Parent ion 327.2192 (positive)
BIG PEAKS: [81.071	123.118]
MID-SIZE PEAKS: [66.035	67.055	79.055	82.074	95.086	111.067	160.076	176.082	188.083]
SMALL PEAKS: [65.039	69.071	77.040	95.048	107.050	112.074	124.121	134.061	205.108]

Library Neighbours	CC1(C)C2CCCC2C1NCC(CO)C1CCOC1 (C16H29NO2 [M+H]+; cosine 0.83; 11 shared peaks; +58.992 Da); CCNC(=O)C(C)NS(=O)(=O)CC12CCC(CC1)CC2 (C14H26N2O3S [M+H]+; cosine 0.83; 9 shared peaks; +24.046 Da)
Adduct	[M+H]+
Candidate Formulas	C19H26N4O (+3.9 ppm), C16H32F2O2S (+8.6 ppm), C13H31FN4O2S (-10.0 ppm); 19 CHNOPSFCl formulas within 10 ppm
Formula	C19H26N4O
Smiles	CC1(C)C2CCCC2C1NCc1nc(COc2ccccc2)n[nH]1
Instrument	Bruker timsTOF Pro 2
Collision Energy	40 eV
